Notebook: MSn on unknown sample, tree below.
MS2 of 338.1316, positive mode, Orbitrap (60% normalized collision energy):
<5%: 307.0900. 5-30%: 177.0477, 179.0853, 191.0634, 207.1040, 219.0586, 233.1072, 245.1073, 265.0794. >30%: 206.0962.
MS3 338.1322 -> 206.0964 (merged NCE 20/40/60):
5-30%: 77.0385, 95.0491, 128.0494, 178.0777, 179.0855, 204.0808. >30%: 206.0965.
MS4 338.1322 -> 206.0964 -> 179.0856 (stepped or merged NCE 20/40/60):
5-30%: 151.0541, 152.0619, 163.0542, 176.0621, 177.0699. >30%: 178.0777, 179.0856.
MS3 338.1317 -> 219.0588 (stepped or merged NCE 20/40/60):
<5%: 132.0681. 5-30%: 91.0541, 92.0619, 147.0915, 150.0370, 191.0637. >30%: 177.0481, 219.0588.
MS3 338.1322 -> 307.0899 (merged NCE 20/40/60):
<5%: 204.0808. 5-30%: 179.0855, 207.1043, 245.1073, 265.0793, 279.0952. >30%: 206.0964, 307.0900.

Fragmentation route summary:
C19H20N3OS+ -(C8H9N)-> C11H11N2OS+
C19H20N3OS+ -(CH5N)-> C18H15N2OS+
Adduct: [M+H]+
Formula: C19H19N3OS
Smiles: n1(-c2ccccc2C)c(-c2ccccc2)cnc1SCC(=O)NC
